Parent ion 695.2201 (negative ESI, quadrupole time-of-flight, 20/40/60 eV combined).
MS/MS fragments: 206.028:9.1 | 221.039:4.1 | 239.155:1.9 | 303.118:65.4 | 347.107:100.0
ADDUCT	[2M-H]-
FORMULA	C17H20N2O4S
SMILES	CCC1C(C(=O)O)CCN1S(=O)(=O)c1cccc2ccc(C)nc12
